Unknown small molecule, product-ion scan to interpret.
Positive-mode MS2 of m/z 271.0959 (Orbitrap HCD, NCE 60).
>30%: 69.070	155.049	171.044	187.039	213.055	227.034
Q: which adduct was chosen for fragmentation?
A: [M+H]+
Q: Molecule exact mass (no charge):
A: 270.0892
Q: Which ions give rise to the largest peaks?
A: 171.044 C11H7O2+; 155.049 C11H7O+; 69.070 C5H9+
Q: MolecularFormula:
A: C16H14O4
Q: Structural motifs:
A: phenol; benzene ring; furan; prenyl
Q: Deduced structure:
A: CC(C)=CCc1c2ccoc2c(O)c2oc(=O)ccc12
Q: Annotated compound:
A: Alloimperatorin
